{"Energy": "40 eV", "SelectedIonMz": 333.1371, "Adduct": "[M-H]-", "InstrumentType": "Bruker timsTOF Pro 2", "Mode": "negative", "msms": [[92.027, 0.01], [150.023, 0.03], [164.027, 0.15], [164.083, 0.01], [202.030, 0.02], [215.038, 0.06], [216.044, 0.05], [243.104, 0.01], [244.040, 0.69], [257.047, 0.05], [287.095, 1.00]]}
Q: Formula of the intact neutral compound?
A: C16H19FN4O3
Q: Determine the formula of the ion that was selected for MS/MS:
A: C16H18FN4O3-
Q: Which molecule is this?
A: ethyl 2-butyl-4-(5-fluoropyridine-3-amido)-1H-imidazole-5-carboxylate
Q: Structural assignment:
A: c1ncc(C(=O)Nc2nc(CCCC)[nH]c2C(=O)OCC)cc1F
